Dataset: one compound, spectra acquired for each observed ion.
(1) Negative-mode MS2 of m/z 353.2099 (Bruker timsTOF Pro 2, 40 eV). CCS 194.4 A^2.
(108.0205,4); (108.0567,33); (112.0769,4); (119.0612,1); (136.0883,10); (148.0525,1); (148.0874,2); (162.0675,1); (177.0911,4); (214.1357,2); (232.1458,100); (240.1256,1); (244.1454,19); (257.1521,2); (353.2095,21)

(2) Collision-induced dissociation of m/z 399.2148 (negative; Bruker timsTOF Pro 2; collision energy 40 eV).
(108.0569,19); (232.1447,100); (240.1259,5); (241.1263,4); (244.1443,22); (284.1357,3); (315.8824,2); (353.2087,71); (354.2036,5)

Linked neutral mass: 354.2172 from 353.2099 as [M-H]-; 354.2166 from 399.2148 as [M+HCOO]-
{"formula": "C19H26N6O", "fragments": "from the [M+HCOO]- precursor, 353.2087 C19H25N6O-, 244.1443 C14H18N3O-, 240.1259 C13H14N5-, 232.1447 C13H18N3O-, 108.0569 C5H6N3-", "smiles": "Cc1cncc(N2CCCC(c3n[nH]cc3NC(=O)C3CCCC3)C2)n1", "name": "N-{3-[1-(6-methylpyrazin-2-yl)piperidin-3-yl]-1H-pyrazol-4-yl}cyclopentanecarboxamide"}
